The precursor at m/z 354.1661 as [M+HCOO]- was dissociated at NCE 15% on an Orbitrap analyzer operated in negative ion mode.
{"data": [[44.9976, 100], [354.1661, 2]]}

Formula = C15H23N3O4
Smiles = COCCNC(=O)NCC1CCN(C(=O)c2ccoc2)CC1
